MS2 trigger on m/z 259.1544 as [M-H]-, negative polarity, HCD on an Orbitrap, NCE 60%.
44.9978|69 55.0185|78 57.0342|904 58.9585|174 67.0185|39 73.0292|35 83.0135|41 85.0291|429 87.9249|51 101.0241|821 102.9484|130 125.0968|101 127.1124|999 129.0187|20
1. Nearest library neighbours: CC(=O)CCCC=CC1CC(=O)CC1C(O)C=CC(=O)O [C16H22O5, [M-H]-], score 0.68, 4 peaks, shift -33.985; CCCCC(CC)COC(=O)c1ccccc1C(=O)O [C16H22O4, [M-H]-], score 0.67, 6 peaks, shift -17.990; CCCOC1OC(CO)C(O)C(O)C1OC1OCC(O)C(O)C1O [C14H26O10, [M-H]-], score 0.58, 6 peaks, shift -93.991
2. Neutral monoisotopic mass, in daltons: 260.1624
3. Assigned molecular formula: C13H24O5
4. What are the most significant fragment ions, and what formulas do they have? 127.1124 C8H15O-; 101.0241 C4H5O3-; 57.0342 C3H5O-
5. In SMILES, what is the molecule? CCCCCCCCOC(=O)C(O)CCC(=O)O
